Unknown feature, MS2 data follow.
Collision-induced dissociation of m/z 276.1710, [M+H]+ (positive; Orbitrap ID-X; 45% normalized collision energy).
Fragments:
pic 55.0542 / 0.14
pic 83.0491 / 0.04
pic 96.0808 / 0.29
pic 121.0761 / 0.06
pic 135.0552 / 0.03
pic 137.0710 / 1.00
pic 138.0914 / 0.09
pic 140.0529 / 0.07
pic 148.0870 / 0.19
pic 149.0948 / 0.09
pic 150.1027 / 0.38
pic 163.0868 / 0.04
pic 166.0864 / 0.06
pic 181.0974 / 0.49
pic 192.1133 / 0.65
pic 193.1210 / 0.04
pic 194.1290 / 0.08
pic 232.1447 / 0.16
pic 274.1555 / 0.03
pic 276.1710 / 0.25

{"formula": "C15H21N3O2", "groups": "amide; aniline nitrogen; pyridine; morpholine", "smiles": "CN(C(=O)CC1CC1)c1ccc(N2CCOCC2)nc1"}
